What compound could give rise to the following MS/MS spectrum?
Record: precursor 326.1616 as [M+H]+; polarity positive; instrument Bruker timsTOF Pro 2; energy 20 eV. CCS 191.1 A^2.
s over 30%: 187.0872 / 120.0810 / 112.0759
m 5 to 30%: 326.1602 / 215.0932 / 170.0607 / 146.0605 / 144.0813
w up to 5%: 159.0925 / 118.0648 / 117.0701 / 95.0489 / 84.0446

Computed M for [M+H]+: 326.1616 - 1.0073 = 325.1543
Formula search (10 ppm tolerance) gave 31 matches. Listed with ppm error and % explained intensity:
C17H19N5O2 +1.4 ppm, 100%
C12H20ClN9 +4.0 ppm, 100%
C15H18F3N5 +8.9 ppm, 100%
Candidates C17H19N5O2 and C12H20ClN9 explain the spectrum equally; C17H19N5O2 is correct (+1.4 ppm, RDBE 11).
Top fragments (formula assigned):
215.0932 C11H11N4O+, loss of C6H9NO
170.0607 C11H8NO+, loss of C6H12N4O
146.0605 C9H8NO+, loss of C8H12N4O
144.0813 C10H10N+, loss of C7H10N4O2
120.0810 C8H10N+, loss of C9H10N4O2
112.0759 C6H10NO+, loss of C11H10N4O
95.0489 C6H7O+, loss of C11H13N5O
Fragment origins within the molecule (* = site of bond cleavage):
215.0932 *C(C)c1ccc(-n2cc(C(N)=O)nn2)cc1
146.0605 *C(=O)NC(C)c1ccc(*)cc1
120.0810 *NC(C)c1ccc(*)cc1
112.0759 *NC(=O)C=C1CCC1
Identity: 1-{4-[1-(2-cyclobutylideneacetamido)ethyl]phenyl}-1H-1,2,3-triazole-4-carboxamide, C17H19N5O2, structure CC(NC(=O)C=C1CCC1)c1ccc(-n2cc(C(N)=O)nn2)cc1.
